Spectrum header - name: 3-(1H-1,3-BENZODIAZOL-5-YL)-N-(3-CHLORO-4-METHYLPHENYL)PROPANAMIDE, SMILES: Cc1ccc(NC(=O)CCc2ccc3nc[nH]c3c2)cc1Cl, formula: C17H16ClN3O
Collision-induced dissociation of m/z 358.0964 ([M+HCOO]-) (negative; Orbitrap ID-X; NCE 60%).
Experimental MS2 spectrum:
large [above 30% of base peak]: 140.0260 | medium [5-30%]: 130.0525 [C8H6N2-], 143.0602 [C9H7N2-], 171.0550, 145.0759 [C9H9N2-], 117.0448 [C7H5N2-] | small [below 5%]: 146.0599 [C9H8NO-], 41.0027 [C2HO-]
